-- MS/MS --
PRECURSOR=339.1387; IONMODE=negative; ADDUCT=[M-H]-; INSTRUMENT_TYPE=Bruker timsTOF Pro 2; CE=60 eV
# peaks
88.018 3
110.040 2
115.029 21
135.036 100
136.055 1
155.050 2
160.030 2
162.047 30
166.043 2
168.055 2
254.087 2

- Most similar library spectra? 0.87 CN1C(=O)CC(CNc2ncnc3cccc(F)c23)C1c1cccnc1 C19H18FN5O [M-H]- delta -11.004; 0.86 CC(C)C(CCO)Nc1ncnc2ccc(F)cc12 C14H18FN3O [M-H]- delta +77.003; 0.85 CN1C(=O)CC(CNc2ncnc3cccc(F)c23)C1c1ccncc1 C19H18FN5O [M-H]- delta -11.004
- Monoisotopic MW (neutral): 340.1448
- Give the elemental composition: C17H17FN6O
- What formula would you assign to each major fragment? 162.047 C8H5FN3-; 88.018 C6H2N-
- Unsaturation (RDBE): 12
- Report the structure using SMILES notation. c1(F)cccc2ncnc(NC3CC(=O)N(C)C3c3ccnn3C)c12
- Name: (4R,5R)-4-[(5-fluoroquinazolin-4-yl)amino]-1-methyl-5-(1-methyl-1H-pyrazol-5-yl)pyrrolidin-2-one
